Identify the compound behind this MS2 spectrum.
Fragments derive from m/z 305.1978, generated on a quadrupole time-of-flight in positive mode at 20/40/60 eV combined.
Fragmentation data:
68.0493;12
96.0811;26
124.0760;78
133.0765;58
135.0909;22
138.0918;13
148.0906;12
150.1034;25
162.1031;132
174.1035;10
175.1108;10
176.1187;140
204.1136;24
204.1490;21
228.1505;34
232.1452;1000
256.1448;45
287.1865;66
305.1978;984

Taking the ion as [M+H]+, the neutral mass is 305.1978 - 1.0073 = 304.1905 Da.
12 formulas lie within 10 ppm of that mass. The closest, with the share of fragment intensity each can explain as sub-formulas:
C9H24N10S -0.3 ppm, 63%
C16H24N4O2 +2.0 ppm, 97%
C14H29N2O3P -3.5 ppm, 77%
C15H29ClN2O2 -4.1 ppm, 63%
C9H21FN10O +7.0 ppm, 86%
Fragment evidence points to C16H24N4O2; deviation +2.0 ppm, 7 rings plus double bonds.
Observed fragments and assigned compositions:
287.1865 C16H23N4O+, loss of water (H2O)
256.1448 C15H18N3O+, loss of CH7NO
232.1452 C13H18N3O+, loss of C3H7NO
176.1187 C10H14N3+, loss of C6H11NO2
162.1031 C9H12N3+, loss of C7H13NO2
133.0765 C8H9N2+, loss of C8H16N2O2
124.0760 C7H10NO+, loss of C9H15N3O
Portions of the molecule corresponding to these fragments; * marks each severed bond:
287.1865 *C1(CC(=O)NC)CCCN(c2cc(C)nc(C3CC3)n2)C1
256.1448 *C(=O)CC1(*)CCCN(c2cc(C)nc(C3CC3)n2)C1
232.1452 *C1(O)CCCN(c2cc(C)nc(C3CC3)n2)C1
133.0765 *c1cc(C)nc(C2CC2)n1
The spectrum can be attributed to 2-[1-(2-cyclopropyl-6-methylpyrimidin-4-yl)-3-hydroxypiperidin-3-yl]-N-methylacetamide, C16H24N4O2, CNC(=O)CC1(O)CCCN(c2cc(C)nc(C3CC3)n2)C1.
